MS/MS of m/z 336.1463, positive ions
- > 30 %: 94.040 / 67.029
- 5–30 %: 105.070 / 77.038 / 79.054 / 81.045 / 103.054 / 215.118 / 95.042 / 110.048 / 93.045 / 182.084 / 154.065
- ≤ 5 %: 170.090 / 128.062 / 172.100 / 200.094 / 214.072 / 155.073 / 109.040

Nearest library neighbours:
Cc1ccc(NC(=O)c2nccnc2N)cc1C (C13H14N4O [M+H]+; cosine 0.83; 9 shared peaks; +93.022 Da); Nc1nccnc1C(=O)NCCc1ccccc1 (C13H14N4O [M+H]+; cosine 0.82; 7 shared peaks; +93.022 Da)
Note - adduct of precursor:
[M+H]+
Neutral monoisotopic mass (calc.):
335.1382
Formulas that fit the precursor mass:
C18H17N5O2 (+2.4 ppm), C13H23FN3O4P (-6.0 ppm), C9H20F3N5O5 (-7.8 ppm); 49 CHNOPSFCl formulas within 10 ppm
Which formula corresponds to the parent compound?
C18H17N5O2
Fragment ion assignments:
105.070 C8H9+; 94.040 C4H4N3+; 81.045 C4H5N2+; 79.054 C6H7+; 77.038 C6H5+
Hallmark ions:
77.038 = phenyl
Structure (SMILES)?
Cc1cccc(Oc2ncccc2NC(=O)c2nccnc2N)c1C
MS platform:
Bruker timsTOF Pro 2
CE:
60 eV
CCS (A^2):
182.0
